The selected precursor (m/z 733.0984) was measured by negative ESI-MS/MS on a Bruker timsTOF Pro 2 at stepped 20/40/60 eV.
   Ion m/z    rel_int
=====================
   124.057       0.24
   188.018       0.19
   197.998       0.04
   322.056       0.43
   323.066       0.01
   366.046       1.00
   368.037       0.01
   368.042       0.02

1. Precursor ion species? [2M-H]-
2. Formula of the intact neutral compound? C16H14FNO6S
3. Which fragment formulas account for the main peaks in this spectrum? 322.056 C15H13FNO4S-; 124.057 C7H7FN-
4. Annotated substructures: carboxylic acid; aniline nitrogen; sulfonamide; benzene ring; aryl fluoride
5. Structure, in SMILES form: Cc1ccc(F)cc1NS(=O)(=O)c1cc2c(c(C(=O)O)c1)OCCO2
